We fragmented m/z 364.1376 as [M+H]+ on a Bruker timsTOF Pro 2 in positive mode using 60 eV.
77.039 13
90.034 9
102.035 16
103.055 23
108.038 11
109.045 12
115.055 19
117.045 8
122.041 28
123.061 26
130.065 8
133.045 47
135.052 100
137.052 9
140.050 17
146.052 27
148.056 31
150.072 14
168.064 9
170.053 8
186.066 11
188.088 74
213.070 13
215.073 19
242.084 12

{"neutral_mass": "363.1296", "formula": "C20H15F2N5", "smiles": "Fc1ccccc1-c1nnc2ccc(N3CCc4c(F)cccc4C3)nn12"}
